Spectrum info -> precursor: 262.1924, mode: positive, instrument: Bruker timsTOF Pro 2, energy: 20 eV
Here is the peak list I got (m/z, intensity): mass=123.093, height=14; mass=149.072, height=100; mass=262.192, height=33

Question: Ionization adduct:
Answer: [M+H]+
Question: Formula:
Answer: C15H23N3O
Question: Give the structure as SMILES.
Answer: Cc1ccc(NC(=O)NC(C)(C)C2CCC2)c(C)n1
Question: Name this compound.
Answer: 3-(2-cyclobutylpropan-2-yl)-1-(2,6-dimethylpyridin-3-yl)urea
